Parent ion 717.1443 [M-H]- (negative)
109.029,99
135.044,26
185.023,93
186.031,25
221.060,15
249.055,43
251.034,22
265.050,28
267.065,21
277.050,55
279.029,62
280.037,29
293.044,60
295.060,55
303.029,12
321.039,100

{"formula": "C36H30O16", "rdbe": "22", "np_class": "Shikimates and Phenylpropanoids / Lignans / Neolignans", "smiles": "O=C(C=Cc1ccc(O)c2c1C(C(=O)OC(Cc1ccc(O)c(O)c1)C(=O)O)C(c1ccc(O)c(O)c1)O2)OC(Cc1ccc(O)c(O)c1)C(=O)O", "name": "Salvianolic acid B", "instrument": "Orbitrap ID-X", "collision_energy": "NCE 60%"}
